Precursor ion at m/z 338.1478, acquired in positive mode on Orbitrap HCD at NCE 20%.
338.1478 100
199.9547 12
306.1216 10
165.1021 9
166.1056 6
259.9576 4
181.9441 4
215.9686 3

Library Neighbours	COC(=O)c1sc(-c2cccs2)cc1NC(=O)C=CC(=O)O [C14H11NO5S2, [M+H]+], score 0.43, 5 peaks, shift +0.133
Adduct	[M+Na]+
Neutral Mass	315.1583
Formula	C17H21N3O3
Fragments	306.1216 C16H17N3NaO2+
Smiles	COC1(C(=O)Nc2cc(C)n(-c3ccccc3)n2)CCOCC1
